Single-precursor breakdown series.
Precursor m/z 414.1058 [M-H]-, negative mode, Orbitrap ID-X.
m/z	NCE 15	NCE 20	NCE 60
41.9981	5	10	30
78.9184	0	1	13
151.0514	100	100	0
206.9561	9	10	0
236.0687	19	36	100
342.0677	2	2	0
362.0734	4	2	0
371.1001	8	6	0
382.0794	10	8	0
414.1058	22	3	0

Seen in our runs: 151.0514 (C7H7N2O2-) tops the low-energy scan, 236.0687 (C13H9F3N-) tops the high-energy scan.
FORMULA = C21H16F3N3O3
SMILES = COc1ccncc1C(=O)NC(=O)Nc1ccc(-c2ccccc2)c(C(F)(F)F)c1
NAME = S1P1 Agonist III
